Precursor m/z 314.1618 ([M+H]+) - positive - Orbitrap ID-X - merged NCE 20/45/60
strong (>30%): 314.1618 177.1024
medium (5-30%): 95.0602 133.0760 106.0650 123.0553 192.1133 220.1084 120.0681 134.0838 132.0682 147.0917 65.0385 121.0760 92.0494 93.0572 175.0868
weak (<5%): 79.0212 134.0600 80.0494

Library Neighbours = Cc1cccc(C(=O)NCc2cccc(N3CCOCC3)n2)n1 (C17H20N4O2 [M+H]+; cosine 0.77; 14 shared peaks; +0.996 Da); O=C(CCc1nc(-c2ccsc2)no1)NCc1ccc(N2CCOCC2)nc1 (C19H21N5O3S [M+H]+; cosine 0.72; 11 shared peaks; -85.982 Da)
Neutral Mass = 313.1539
Candidate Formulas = C16H19N5O2 (+2.1 ppm), C12H27NO6S (-4.4 ppm), C11H20ClN9 (+4.8 ppm); 13 CHNOPSFCl formulas within 5 ppm
Formula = C16H19N5O2
Groups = amide, pyridine, morpholine
Smiles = O=C(NCc1cccc(N2CCOCC2)n1)c1cnnc(C)c1
